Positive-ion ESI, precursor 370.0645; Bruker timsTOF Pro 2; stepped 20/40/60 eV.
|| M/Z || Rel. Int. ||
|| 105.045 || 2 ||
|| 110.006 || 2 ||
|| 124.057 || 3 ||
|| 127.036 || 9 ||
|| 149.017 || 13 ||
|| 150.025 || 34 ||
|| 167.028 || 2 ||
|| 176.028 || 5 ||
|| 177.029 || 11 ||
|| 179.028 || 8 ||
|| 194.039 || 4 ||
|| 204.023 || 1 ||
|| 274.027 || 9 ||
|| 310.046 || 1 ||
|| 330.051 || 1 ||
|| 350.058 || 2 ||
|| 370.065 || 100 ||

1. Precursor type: [M+H]+
2. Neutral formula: C16H11F4N3OS
3. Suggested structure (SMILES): Cc1nsc2ncc(C(=O)NC(c3ccc(F)cc3)C(F)(F)F)cc12
